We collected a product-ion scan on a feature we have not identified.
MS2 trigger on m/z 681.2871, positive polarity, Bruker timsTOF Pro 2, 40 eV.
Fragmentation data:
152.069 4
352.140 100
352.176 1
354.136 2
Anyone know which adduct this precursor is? [2M+Na]+
Write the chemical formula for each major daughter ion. 152.069 C6H11NNaO2+
Provide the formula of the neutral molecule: C16H19N5O3
IHD? 10
What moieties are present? amide, benzene ring
Assigned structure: CN(C)C(=O)COC1CN(C(=O)c2cnn(-c3ccccc3)n2)C1
